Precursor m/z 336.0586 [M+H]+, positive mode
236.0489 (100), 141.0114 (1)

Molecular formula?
C13H13N5O2S2
Main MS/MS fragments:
236.0489 C10H10N3O2S+
Annotated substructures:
amide, thioether, furan, thiazole
Which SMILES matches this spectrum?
CCn1c(SCC(=O)Nc2nccs2)nnc1-c1ccco1
Which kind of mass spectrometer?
Orbitrap ID-X
Which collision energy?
NCE 20%
